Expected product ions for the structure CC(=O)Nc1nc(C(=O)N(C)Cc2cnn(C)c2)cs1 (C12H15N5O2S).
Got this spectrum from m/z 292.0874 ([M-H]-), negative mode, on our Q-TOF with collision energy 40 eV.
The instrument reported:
70.9830(7) 83.0253(100) 96.9867(38) 97.9944(27) 99.9866(4) 114.0021(5) 122.0350(11) 124.9816(17) 151.0332(7) 155.0163(81) 159.0670(4) 182.0034(3) 200.0588(13) 208.0551(58) 216.0884(12) 249.0686(14) 250.0765(10)
CCS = 167.7
